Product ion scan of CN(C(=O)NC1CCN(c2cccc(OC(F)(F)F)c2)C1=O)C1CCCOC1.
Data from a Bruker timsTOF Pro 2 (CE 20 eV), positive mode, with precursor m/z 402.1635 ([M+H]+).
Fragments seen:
(85.065 4)(C5H9O+) (114.092 2)(C6H12NO+) (116.107 100)(C6H14NO+) (142.087 53)(C7H12NO2+) (287.064 8)(C12H10F3N2O3+) (402.164 55)(C18H23F3N3O4+)
CCS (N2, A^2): 192.4
